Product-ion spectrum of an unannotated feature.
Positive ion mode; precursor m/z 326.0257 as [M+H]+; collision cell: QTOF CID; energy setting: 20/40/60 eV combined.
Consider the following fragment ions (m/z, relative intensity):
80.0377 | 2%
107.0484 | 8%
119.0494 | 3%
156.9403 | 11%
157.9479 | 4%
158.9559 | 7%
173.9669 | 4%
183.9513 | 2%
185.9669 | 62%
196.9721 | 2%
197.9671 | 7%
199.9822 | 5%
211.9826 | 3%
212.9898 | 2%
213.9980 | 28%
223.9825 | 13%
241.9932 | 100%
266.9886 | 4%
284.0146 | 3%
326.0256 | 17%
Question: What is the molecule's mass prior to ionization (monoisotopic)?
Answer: 325.0174
Question: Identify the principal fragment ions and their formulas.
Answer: 241.9932 C8H9BrN3O+, 213.9980 C7H9BrN3+, 185.9669 C5H5BrN3+
Question: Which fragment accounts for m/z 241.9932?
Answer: C8H9BrN3O+
Question: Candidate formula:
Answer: C11H12BrN5O2
Question: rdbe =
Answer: 8
Question: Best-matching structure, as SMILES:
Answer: Cc1nc(C2CN(c3ncc(Br)cn3)CCO2)no1
